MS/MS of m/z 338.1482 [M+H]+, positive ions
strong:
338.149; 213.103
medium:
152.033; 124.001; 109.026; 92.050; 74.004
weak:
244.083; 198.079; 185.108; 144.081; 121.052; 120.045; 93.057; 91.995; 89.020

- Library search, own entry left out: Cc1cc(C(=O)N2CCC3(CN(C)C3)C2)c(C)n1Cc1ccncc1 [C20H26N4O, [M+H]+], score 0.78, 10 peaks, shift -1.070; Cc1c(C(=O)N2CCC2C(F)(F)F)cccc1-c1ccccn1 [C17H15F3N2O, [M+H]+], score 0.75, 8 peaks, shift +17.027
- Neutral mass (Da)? 337.1402
- Determine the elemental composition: C17H18F3N3O
- Main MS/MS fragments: 213.103 C13H13N2O+; 152.033 C5H5F3NO+; 124.001 C3HF3NO+; 109.026 C4H4F3+; 92.050 C6H6N+
- Degree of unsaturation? 9
- Substructures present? amide, pyridine, trifluoromethyl
- Assigned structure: Cc1cc(C(=O)N2CCC2C(F)(F)F)c(C)n1Cc1ccncc1
- Can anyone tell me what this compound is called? 4-({2,5-dimethyl-3-[2-(trifluoromethyl)azetidine-1-carbonyl]-1H-pyrrol-1-yl}methyl)pyridine
- Instrument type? Bruker timsTOF Pro 2
- CE: 20/40/60 eV combined
- Collision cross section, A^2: 177.0
